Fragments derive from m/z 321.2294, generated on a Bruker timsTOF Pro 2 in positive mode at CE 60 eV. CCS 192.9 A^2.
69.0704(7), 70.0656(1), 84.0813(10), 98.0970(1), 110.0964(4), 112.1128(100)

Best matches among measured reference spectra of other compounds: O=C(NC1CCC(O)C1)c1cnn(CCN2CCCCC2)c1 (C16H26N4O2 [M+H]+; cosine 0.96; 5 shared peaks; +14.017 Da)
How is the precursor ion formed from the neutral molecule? [M+H]+
Which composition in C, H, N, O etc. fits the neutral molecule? C17H28N4O2
What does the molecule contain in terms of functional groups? amide, alcohol, tertiary amine, piperidine, pyrazole
SMILES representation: O=C(NC1CCC(O)CC1)c1cnn(CCN2CCCCC2)c1
